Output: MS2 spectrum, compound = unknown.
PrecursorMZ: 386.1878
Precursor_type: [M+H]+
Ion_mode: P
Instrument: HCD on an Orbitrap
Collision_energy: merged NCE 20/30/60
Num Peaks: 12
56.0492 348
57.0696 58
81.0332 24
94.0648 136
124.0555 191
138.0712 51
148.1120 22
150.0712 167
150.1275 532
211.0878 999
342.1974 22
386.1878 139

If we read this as [M+H]+, the neutral should be 386.1878 - 1.0073 = 385.1805 Da.
Elemental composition C21H24FN3O3 (+0.9 ppm, RDBE 11), picked from 37 formulas within 5 ppm.
The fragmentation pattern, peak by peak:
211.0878 C10H12FN2O2+, loss of C11H13NO
150.1275 C10H16N+, loss of C11H9FN2O3
150.0712 C9H9FN+, loss of C12H16N2O3
138.0712 C8H9FN+, loss of C13H16N2O3
124.0555 C7H7FN+, loss of C14H18N2O3
94.0648 C6H8N+, loss of C15H17FN2O3
57.0696 C4H9+, loss of C17H16FN3O3; butyl cation
56.0492 C3H6N+, loss of C18H19FN2O3
Cleavage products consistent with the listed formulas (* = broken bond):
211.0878 *NCC1CN(c2ccc(F)cc2)C(=O)O1
150.1275 *Nc1ccc(C(C)(C)C)cc1
124.0555 *CN(*)c1ccc(F)cc1
94.0648 *Nc1ccc(*)cc1
Hence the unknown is C1C(CNC(=O)Nc2ccc(C(C)(C)C)cc2)OC(=O)N1c1ccc(F)cc1, corresponding to C21H24FN3O3.
